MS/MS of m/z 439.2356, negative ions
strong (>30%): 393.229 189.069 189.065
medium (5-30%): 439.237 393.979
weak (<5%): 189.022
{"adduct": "[M+HCOO]-", "neutral_mass": "394.2369", "candidate_formulas": "C17H36Cl2N6 (-1.2 ppm), C23H30N4O2 (+1.3 ppm), C15H34N6O4S (+3.0 ppm), C15H35ClN8S (-5.1 ppm), C19H36ClFN2O3 (-6.2 ppm); 44 CHNOPSFCl formulas within 10 ppm", "formula": "C23H30N4O2", "fragments": "393.229 C23H29N4O2-; 189.065 C10H9N2O2-", "neutral_losses": "CH2O2 (formic acid from the adduct) to 393.229", "rdbe": "11", "groups": "amide; tertiary amine; urea; benzene ring; pyrrolidine", "smiles": "CCN(C(=O)NCCc1cccc(C(N)=O)c1)C1CCN(Cc2ccccc2)C1", "instrument": "Bruker timsTOF Pro 2", "collision_energy": "20 eV", "ccs": "206.3"}
